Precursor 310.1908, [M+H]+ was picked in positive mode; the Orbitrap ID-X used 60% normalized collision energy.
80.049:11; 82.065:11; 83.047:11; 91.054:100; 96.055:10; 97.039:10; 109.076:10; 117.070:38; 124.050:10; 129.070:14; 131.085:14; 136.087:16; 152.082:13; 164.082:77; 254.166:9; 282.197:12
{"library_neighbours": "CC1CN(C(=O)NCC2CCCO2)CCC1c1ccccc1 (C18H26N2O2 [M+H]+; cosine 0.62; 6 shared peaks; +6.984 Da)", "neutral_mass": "309.1841", "formula": "C19H23N3O", "fragments": "282.197 C18H24N3+, 164.082 C8H10N3O+, 152.082 C7H10N3O+, 136.087 C7H10N3+, 131.085 C10H11+, 129.070 C10H9+, 117.070 C9H9+, 91.054 C7H7+", "smiles": "O=c1c(N2CCC(Cc3ccccc3)CC2)nccn1C1CC1"}
